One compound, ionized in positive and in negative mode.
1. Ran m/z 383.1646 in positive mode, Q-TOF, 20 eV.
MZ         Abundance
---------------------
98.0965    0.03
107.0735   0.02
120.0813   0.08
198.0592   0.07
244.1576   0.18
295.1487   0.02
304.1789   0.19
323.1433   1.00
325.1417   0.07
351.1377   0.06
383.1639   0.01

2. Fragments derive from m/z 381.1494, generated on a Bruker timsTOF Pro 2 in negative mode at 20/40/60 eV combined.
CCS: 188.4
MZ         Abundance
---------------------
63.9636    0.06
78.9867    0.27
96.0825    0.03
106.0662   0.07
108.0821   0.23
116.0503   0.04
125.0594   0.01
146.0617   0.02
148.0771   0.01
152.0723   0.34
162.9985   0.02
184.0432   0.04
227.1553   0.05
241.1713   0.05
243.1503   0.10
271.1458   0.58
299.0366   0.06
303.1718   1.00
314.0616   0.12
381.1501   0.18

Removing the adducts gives 382.1573 from 383.1646 as [M+H]+; 382.1567 from 381.1494 as [M-H]-.
FORMULA	C18H26N2O5S
FRAGMENTS	from the [M-H]- precursor, 303.1718 C17H23N2O3-, 271.1458 C16H19N2O2-, 152.0723 C8H10NO2-, 108.0821 C7H10N-, 78.9867 CH3O2S-
SMILES	COC(=O)C1(NC(=O)CN(c2ccccc2C)S(C)(=O)=O)CCCCC1
